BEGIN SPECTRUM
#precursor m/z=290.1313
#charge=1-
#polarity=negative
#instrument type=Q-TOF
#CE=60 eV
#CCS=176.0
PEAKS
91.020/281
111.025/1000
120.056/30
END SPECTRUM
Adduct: [M-H]-
Formula: C15H18FN3O2
Fragments: 120.056 C6H6N3-; 111.025 C6H4FO-
Groups: amide; benzene ring; pyrazole; aryl fluoride
Smiles: CCc1cc(C(=O)NCC(C)Oc2cccc(F)c2)[nH]n1
